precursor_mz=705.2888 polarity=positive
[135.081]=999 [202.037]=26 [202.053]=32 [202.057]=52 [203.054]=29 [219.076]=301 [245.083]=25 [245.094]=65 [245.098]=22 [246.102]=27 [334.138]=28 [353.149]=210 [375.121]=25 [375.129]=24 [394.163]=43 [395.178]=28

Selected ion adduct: [2M+H]+
Which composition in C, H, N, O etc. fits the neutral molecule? C20H20N2O4
Determine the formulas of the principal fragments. 353.149 C20H21N2O4+, 219.076 C11H11N2O3+, 135.081 C9H11O+
Substructures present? amide, imide, methoxy, benzene ring
Give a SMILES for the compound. COc1ccccc1C(C)NC(=O)c1cccc(N2C(=O)CCC2=O)c1
What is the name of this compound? 3-(2,5-dioxopyrrolidin-1-yl)-N-[1-(2-methoxyphenyl)ethyl]benzamide
Instrument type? Bruker timsTOF Pro 2
Collision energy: 40 eV
CCS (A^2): 256.6
